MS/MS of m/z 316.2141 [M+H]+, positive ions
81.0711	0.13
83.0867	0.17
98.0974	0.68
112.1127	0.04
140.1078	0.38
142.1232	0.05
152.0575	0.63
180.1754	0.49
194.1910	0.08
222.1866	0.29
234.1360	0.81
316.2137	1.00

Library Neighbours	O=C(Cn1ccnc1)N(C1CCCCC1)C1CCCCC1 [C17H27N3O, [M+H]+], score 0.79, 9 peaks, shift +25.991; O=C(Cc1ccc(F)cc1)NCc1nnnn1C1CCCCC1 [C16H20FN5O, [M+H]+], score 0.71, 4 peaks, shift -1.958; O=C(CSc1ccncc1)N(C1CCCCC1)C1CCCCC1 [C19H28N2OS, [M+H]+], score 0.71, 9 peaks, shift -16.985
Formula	C17H25N5O
Fragments	234.1360 C11H16N5O+; 222.1866 C14H24NO+; 180.1754 C12H22N+; 152.0575 C5H6N5O+; 140.1078 C8H14NO+; 98.0974 C6H12N+; 83.0867 C6H11+; 81.0711 C6H9+
Smiles	N#Cc1ncn(CC(=O)N(C2CCCCC2)C2CCCCC2)n1
Name	2-(3-cyano-1H-1,2,4-triazol-1-yl)-N,N-dicyclohexylacetamide
Instrument	Bruker timsTOF Pro 2
Collision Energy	20/40/60 eV combined
Ccs	274.1
